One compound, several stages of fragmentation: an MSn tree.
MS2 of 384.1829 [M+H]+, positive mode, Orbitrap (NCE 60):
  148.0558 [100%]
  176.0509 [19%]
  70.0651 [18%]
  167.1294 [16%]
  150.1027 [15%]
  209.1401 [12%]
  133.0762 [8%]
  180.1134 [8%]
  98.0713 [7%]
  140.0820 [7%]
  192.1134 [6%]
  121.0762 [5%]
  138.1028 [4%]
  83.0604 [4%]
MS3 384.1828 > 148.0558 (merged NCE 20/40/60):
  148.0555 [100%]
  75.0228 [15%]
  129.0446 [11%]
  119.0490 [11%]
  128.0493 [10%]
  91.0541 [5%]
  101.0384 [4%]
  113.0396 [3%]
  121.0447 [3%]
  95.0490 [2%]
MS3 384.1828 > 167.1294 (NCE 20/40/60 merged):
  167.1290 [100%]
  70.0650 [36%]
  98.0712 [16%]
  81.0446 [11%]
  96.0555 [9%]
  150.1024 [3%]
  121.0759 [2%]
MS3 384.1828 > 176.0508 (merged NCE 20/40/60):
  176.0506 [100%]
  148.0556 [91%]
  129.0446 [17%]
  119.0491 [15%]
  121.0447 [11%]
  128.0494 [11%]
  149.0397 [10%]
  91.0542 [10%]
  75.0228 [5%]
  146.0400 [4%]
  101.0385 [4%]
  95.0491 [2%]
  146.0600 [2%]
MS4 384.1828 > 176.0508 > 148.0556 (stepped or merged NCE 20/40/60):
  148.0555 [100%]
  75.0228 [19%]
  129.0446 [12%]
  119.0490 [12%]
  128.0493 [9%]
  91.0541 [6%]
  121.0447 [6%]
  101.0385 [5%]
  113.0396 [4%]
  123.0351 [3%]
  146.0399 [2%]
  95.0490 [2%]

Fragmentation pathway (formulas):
C20H23FN5O2+ -(C11H16N4O2)-> C9H7FN+
C20H23FN5O2+ -(C12H8FNO2)-> C8H15N4+
C20H23FN5O2+ -(C10H16N4O)-> C10H7FNO+ -(CO)-> C9H7FN+
formula	C20H22FN5O2
smiles	CC(=O)Nc1cn[nH]c1C1CCCN(C(=O)Cc2c[nH]c3cc(F)ccc23)C1
